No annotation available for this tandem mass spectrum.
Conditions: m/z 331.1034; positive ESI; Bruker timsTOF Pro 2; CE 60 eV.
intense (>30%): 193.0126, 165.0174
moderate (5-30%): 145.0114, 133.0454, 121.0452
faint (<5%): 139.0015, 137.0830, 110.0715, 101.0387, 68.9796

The [M+H]+ assignment implies a neutral mass of 331.1034 - 1.0073 = 330.0961 Da.
My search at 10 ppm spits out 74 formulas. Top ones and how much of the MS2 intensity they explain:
C13H16F2N4O2S -0.2 ppm, 100%
C10H15ClN8O3 +1.7 ppm, 99%
C14H20FN2O2PS -1.8 ppm, 100%
C15H20ClFN2OS -2.3 ppm, 100%
C16H15FN4OS +3.2 ppm, 100%
The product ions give C16H15FN4OS and C13H16F2N4O2S the same support; formula: C16H15FN4OS (+3.2 ppm, RDBE 11).
Identify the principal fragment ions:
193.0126 C10H6FOS+, loss of C6H10N4
165.0174 C9H6FS+, loss of C7H10N4O
This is 7-(5-fluoro-3-methyl-1-benzothiophene-2-carbonyl)-3-methyl-5H,6H,7H,8H-[1,2,4]triazolo[4,3-a]pyrazine (C16H15FN4OS): Cc1c(C(=O)N2CCn3c(C)nnc3C2)sc2ccc(F)cc12
